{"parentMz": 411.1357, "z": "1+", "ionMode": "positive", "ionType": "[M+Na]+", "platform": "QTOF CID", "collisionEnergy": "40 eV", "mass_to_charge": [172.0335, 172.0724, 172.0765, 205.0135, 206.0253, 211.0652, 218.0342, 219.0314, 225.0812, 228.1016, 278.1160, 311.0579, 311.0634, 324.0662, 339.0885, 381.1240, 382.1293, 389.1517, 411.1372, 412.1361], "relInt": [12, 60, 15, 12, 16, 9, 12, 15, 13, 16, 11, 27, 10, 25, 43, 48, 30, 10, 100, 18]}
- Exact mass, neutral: 388.1457
- Which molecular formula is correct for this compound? C20H24N2O4S
- Functional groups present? amide; benzene ring; thiophene
- Resolved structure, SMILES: CCC(NC(=O)c1cc2c(s1)CCOC2)c1ccccc1OCC(=O)NC
